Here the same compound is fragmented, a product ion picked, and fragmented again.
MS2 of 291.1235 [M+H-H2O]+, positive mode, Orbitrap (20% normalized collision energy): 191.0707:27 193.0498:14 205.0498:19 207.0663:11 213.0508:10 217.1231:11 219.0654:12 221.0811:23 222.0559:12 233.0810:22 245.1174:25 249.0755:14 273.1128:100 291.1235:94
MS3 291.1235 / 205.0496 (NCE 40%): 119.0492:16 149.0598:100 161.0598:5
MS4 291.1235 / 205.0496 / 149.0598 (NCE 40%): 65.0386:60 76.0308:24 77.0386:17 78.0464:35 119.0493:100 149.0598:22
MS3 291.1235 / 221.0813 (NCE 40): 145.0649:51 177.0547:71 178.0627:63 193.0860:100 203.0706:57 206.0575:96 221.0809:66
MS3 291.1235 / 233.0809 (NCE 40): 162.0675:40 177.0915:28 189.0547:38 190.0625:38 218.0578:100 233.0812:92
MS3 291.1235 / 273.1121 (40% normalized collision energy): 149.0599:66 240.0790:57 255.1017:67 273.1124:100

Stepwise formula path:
C16H19O5+, minus C5H10O gives C11H9O4+, minus C2O2 gives C9H9O2+
C16H19O5+, minus C4H6O gives C12H13O4+
C16H19O5+, minus C3H6O gives C13H13O4+
C16H19O5+, minus H2O gives C16H17O4+
formula: C16H20O6
class: Phenylpropanoids and polyketides / Isocoumarins and derivatives
smiles: COc1cc(OC)c2c(=O)oc(CC(O)CC(C)O)cc2c1
